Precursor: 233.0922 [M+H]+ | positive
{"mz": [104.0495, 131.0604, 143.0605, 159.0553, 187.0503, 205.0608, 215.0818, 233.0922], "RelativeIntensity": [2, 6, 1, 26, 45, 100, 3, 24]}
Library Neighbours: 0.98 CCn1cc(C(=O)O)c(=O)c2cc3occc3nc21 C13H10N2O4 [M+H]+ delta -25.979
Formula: C12H12N2O3
Class: Naphthyridines
Np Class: Alkaloids; Nicotinic acid alkaloids; Pyridine alkaloids
Groups: carboxylic acid; pyridine
Smiles: CCn1cc(C(=O)O)c(=O)c2ccc(C)nc21
Name: nalidixic acid
Reported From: Phaseolus vulgaris
Instrument: Orbitrap ID-X
Collision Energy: NCE 45%
